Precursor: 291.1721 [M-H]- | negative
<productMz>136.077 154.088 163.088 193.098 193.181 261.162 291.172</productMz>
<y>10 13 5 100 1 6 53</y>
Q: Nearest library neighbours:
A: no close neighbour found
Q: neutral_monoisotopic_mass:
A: 292.1787
Q: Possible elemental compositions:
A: C16H24N2O3 (+2.3 ppm), C15H29ClO3 (-3.9 ppm), C11H25ClN6O (+5.3 ppm), C16H24F4 (-7.0 ppm), C13H28N2O3S (-9.2 ppm); 13 CHNOPSFCl formulas within 10 ppm
Q: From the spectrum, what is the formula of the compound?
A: C16H24N2O3
Q: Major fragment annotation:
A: 261.162 C15H21N2O2-; 193.098 C10H13N2O2-; 163.088 C9H11N2O-; 154.088 C8H12NO2-; 136.077 C8H10NO-
Q: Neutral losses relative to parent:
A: CH2O (formaldehyde) to 261.162
Q: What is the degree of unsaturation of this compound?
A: 6
Q: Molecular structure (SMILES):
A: CC(C)CCC(=O)NCC(=O)Nc1ccc(CCO)cc1
Q: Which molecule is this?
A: N-({[4-(2-hydroxyethyl)phenyl]carbamoyl}methyl)-4-methylpentanamide
Q: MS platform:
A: Bruker timsTOF Pro 2
Q: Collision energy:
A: 20 eV
Q: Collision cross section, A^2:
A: 183.4
